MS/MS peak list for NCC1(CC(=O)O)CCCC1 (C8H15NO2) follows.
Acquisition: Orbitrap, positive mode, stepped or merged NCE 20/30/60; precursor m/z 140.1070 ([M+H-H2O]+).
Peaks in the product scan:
[140.1066,1.00][C8H14NO+] [123.0801,0.38][C8H11O+] [98.0961,0.38][C6H12N+] [55.0177,0.31][C3H3O+] [81.0696,0.30][C6H9+] [95.0852,0.24][C7H11+] [79.0541,0.17][C6H7+] [122.0961,0.17][C8H12N+] [67.0541,0.12][C5H7+] [55.0542,0.08][C4H7+] [53.0386,0.07][C4H5+] [95.0492,0.06][C6H7O+] [80.0494,0.06][C5H6N+] [105.0695,0.06][C8H9+] [43.0178,0.05][C2H3O+] [41.0387,0.04][C3H5+]
